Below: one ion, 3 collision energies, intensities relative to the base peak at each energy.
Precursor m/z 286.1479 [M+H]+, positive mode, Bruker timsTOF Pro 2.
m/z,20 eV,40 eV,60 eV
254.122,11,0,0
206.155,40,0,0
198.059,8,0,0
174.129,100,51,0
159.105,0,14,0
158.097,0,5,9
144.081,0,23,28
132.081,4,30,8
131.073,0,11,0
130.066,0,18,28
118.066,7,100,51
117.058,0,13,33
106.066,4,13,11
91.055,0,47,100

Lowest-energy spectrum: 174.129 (C12H16N+) on top. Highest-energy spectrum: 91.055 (C7H7+) on top.
Which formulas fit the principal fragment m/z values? 254.122 C13H20NO2S+, 206.155 C13H20NO+, 174.129 C12H16N+, 159.105 C11H13N+, 144.081 C10H10N+, 132.081 C9H10N+, 131.073 C9H9N+, 130.066 C9H8N+
Give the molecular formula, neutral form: C14H23NO3S
Identify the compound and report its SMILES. O=S(C)(=O)Cc1ccccc1NCC(CCC)OC
